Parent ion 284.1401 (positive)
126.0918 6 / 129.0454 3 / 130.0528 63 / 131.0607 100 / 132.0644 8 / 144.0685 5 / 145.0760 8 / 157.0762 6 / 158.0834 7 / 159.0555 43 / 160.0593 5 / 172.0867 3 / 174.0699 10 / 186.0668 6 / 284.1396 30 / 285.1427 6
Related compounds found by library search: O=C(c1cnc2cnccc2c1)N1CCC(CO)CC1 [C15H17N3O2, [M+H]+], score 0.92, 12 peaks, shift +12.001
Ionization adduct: [M+H]+
Empirical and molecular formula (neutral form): C16H17N3O2
Which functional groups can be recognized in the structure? amide; pyridine
Report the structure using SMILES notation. O=C(c1cnc2cnccc2c1)N1CCOCC2(CC2)C1
Which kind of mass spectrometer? Bruker timsTOF Pro 2
Energy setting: 40 eV
Collision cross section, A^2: 173.2
